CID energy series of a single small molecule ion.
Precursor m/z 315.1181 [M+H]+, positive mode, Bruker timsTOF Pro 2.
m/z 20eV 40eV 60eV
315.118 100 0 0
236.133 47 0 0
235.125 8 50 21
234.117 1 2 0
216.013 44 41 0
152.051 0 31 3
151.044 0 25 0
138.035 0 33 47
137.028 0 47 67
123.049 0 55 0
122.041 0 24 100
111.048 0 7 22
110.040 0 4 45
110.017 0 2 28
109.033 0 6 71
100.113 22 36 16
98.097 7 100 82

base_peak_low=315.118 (C14H20FN2O3S+); base_peak_high=122.041 (C7H5FN+)
FRAGMENTS	236.133 C13H17FN2O+, 235.125 C13H16FN2O+, 216.013 C8H7FNO3S+, 152.051 C8H7FNO+, 138.035 C7H5FNO+, 122.041 C7H5FN+, 110.040 C6H5FN+, 100.113 C6H14N+
FORMULA	C14H19FN2O3S
NAME	N-[4-fluoro-2-(3-methylpiperidine-1-carbonyl)phenyl]methanesulfonamide
SMILES	CC1CCCN(C(=O)c2cc(F)ccc2NS(C)(=O)=O)C1
